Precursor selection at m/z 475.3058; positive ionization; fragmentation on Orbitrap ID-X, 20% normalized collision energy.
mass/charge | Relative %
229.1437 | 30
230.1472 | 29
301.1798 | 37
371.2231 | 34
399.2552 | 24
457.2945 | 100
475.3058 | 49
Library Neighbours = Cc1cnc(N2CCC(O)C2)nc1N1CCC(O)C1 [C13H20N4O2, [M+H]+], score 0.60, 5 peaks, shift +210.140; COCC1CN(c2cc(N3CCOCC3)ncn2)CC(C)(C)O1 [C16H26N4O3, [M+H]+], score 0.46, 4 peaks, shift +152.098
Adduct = [M+H-2H2O]+
Candidate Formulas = C25H46F3N2O3P (-0.3 ppm), C28H46O8 (+0.8 ppm), C21H43F5N4O4 (-1.6 ppm), C23H47ClN4O6 (+2.4 ppm); 57 CHNOPSFCl formulas within 5 ppm
Formula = C28H46O8
Precursor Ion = C28H43O6+
Fragments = 457.2945 C28H41O5+; 399.2552 C25H35O4+; 371.2231 C23H31O4+; 301.1798 C19H25O3+; 229.1437 C12H21O4+
Neutral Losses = H2O (water) to 457.2945
Class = Steroids and steroid derivatives / Bile acids, alcohols and derivatives
Smiles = CC(CC(O)C(C)(O)C1CCC2(O)C3=CC(=O)C4CC(O)C(O)CC4(C)C3CCC12C)C(C)(O)CO
Reported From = Chenopodium quinoa
